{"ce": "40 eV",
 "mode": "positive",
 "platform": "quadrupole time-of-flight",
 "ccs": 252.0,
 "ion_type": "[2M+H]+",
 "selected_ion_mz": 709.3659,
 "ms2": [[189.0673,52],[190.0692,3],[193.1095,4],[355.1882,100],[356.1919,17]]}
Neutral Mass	354.1804
Formula	C18H22N6O2
Fragments	355.1882 C18H23N6O2+; 193.1095 C9H13N4O+; 189.0673 C10H9N2O2+
Smiles	CCn1c(=O)[nH]c2cc(C(=O)N3CCC(c4nncn4C)CC3)ccc21
